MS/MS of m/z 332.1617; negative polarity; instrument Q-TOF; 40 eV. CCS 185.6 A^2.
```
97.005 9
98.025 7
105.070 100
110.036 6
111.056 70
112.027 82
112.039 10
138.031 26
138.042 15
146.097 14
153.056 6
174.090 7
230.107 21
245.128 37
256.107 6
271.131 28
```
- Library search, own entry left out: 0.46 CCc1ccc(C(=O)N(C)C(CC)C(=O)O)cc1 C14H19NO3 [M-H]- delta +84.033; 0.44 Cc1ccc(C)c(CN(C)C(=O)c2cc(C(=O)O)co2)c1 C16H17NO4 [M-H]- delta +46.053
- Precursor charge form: [M+HCOO]-
- Possible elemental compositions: C16H21N3O2 (+0.4 ppm), C9H21N9S (-2.0 ppm), C11H24F3N3S (-2.8 ppm), C11H22ClN7 (+3.4 ppm), C15H26ClNO2 (-6.0 ppm); 15 CHNOPSFCl formulas within 10 ppm
- Which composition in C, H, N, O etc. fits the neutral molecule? C16H21N3O2
- Please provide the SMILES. Cc1onc(C)c1NC(=O)NC(C)c1cc(C)cc(C)c1
